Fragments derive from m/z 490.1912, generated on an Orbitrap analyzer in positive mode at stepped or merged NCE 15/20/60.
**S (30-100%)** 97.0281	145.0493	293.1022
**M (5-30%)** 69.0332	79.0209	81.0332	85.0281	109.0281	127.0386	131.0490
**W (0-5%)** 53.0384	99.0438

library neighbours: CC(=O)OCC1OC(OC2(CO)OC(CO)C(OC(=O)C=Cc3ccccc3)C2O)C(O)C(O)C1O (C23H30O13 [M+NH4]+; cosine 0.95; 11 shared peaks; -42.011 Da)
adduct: [M+NH4]+
formula: C21H28O12
fragments: 293.1022 C15H17O6+; 145.0493 C6H9O4+; 97.0281 C5H5O2+
class: Cinnamic acid esters
smiles: C(=CC(=O)OC1C(CO)OC(CO)(OC2OC(CO)C(O)C(O)C2O)C1O)c1ccccc1
